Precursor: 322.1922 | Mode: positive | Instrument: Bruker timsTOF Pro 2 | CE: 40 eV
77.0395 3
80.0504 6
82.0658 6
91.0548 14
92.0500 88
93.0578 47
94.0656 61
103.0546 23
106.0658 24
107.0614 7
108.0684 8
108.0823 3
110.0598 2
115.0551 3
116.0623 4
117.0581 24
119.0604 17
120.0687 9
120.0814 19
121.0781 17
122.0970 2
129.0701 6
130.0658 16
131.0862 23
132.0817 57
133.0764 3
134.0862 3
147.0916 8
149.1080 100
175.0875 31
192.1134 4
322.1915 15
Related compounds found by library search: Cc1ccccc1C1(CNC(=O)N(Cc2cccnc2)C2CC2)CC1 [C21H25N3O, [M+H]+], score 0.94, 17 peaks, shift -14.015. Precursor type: [M+H]+. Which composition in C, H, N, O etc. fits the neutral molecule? C20H23N3O. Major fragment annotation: 149.1080 C9H13N2+; 132.0817 C9H10N+; 94.0656 C6H8N+; 93.0578 C6H7N+; 92.0500 C6H6N+. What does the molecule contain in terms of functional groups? urea, benzene ring, pyridine. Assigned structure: c1(C2(CNC(=O)N(Cc3cccnc3)C3CC3)CC2)ccccc1.
